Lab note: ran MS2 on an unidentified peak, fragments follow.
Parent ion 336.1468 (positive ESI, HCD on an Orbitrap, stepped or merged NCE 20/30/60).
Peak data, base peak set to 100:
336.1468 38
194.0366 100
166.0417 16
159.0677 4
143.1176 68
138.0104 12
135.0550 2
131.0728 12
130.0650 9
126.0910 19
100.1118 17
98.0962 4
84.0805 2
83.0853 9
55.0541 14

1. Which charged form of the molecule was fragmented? [M+H]+
2. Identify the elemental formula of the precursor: C17H23ClN3O2+
3. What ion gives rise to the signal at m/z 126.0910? C7H12NO+
4. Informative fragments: 84.0805 = tetrahydropyridinium (piperidine type)
5. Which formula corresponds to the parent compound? C17H22ClN3O2
6. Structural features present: lactam, urea, benzene ring, piperidine, aryl chloride
7. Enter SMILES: CC1CCCN(C(=O)NC2CC(=O)N(c3ccc(Cl)cc3)C2)C1
